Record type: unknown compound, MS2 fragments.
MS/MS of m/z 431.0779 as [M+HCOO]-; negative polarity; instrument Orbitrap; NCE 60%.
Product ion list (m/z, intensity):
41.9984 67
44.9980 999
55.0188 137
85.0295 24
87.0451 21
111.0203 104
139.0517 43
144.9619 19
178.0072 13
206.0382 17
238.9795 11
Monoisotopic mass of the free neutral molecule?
386.0800
What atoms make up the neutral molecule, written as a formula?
C17H20Cl2N2O4
What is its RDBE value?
8
Connectivity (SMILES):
COC(=O)C(C)CNC(=O)C1CCCN1C(=O)c1cc(Cl)cc(Cl)c1
